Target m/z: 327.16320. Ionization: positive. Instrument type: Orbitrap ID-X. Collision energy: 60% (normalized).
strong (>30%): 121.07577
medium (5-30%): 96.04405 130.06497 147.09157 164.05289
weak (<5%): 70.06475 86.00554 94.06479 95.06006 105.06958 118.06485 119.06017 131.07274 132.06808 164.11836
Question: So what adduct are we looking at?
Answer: [M+H]+
Question: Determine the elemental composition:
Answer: C18H22N4S
Question: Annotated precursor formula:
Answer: C18H23N4S+
Question: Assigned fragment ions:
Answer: 164.05289 C9H10NS+, 147.09157 C9H11N2+, 130.06497 C9H8N+, 121.07577 C7H9N2+, 105.06958 C8H9+
Question: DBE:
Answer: 10
Question: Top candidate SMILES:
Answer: Cc1ccc(NC(=S)N2CCN(c3ccccn3)CC2)c(C)c1
